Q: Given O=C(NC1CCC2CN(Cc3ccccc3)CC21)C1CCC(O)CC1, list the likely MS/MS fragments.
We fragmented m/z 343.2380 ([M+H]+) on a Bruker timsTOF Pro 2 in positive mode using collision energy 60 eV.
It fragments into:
- s [above 30% of base peak]: 91.055 [C7H7+]
- m [5-30%]: 79.055 [C6H7+]; 81.071 [C6H9+]
- w [below 5%]: 108.082 [C7H10N+]
